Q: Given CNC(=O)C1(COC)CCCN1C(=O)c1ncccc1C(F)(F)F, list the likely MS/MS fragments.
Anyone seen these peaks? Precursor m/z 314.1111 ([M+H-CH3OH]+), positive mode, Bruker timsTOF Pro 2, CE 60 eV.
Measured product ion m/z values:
abundant: [146.021 [C6H3F3N+]]
less abundant: [126.016 140.032]
low abundance: [80.051 83.062 [C4H7N2+] 96.023 98.063 108.068 [C6H8N2+] 126.019 [C8H2N2+] 147.002 147.016 188.072 209.092]
